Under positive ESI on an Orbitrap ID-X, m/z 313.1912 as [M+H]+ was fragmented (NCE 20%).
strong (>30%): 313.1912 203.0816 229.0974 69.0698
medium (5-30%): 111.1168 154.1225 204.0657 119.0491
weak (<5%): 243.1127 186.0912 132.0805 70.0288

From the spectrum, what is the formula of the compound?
C19H24N2O2
Structure, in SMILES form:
Cc1ccc(-c2cc(C(=O)N3C(C)CC(C)CC3C)no2)cc1
